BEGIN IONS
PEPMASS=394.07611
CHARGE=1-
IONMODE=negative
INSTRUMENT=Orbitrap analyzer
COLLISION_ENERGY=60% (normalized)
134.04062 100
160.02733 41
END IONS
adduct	[M+Cl]-
formula	C15H22ClN3O3S
smiles	CCN1CCN(C(=O)NCCS(=O)(=O)c2ccc(Cl)cc2)CC1
